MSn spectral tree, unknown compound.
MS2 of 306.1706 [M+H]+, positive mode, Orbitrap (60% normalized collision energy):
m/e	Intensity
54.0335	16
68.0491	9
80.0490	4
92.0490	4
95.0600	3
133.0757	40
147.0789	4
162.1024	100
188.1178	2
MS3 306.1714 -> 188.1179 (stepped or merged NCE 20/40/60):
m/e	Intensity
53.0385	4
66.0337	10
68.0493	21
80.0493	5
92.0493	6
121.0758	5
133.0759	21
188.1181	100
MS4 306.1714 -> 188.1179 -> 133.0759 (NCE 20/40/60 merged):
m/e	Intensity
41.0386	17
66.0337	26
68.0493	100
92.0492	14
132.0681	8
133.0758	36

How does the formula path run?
C18H20N5+ -(C7H6N2)-> C11H14N3+ -(C3H5N)-> C8H9N2+
Formula	C18H19N5
Smiles	Cc1cc(N2CC(n3cnc4ccccc43)C2)nc(C2CC2)n1
